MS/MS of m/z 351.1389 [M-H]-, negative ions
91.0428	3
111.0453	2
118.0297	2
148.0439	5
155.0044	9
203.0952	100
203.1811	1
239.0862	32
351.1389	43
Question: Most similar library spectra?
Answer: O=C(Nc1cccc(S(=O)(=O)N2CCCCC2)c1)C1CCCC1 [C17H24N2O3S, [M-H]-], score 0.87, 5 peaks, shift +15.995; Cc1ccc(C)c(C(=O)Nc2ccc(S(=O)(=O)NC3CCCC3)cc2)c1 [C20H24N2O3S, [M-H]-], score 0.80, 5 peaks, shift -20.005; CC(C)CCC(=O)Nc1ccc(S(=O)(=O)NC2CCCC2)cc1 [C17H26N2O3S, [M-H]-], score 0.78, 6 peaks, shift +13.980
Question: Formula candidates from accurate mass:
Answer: C11H23F3N2O7 (+1.3 ppm), C17H24N2O4S (+1.4 ppm), C20H21ClN4 (+2.0 ppm), C11H24ClF3N4O3 (-7.7 ppm); 69 CHNOPSFCl formulas within 10 ppm
Question: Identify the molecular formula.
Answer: C17H24N2O4S
Question: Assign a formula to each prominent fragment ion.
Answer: 239.0862 C11H15N2O2S-; 203.0952 C12H13NO2-; 155.0044 C6H5NO2S-
Question: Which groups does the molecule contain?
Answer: amide; sulfonamide; benzene ring; piperidine
Question: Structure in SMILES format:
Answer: O=C(Nc1cccc(S(=O)(=O)N2CCCCC2)c1)C1CCOCC1
Question: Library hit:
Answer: N-[3-(piperidine-1-sulfonyl)phenyl]oxane-4-carboxamide
Question: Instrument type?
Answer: Bruker timsTOF Pro 2
Question: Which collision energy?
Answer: 40 eV
Question: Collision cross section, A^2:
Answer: 187.2
